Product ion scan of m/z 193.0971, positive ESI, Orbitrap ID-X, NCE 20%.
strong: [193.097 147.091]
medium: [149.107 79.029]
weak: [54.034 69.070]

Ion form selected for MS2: [M+H]+
Neutral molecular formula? C10H12N2O2
Precursor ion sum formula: C10H13N2O2+
SMILES: C1CCC(c2nccc(C(=O)O)n2)C1
